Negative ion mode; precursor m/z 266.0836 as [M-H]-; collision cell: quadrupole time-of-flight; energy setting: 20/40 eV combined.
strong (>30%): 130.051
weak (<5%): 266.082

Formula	C13H14FNO4
Smiles	O1CCN(C(=O)Cc2cccc(F)c2)CC1C(=O)O
